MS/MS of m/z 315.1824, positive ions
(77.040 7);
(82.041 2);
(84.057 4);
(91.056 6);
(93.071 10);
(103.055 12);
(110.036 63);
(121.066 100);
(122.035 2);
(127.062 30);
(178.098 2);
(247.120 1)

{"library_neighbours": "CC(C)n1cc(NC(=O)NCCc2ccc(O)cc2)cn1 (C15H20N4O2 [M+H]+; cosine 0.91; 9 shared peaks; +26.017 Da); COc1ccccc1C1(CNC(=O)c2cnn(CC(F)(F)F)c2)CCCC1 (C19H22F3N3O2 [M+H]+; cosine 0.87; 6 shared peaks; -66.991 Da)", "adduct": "[M+H]+", "formula": "C17H22N4O2", "fragments": "127.062 C4H7N4O+, 121.066 C8H9O+, 110.036 C4H4N3O+, 103.055 C8H7+, 93.071 C7H9+", "name": "3-[1-(1-cyclopropylethyl)-1H-pyrazol-4-yl]-1-[(1S)-1-(3-hydroxyphenyl)ethyl]urea", "smiles": "CC(NC(=O)Nc1cnn(C(C)C2CC2)c1)c1cccc(O)c1", "instrument": "Bruker timsTOF Pro 2", "collision_energy": "40 eV", "ccs": "182.9"}
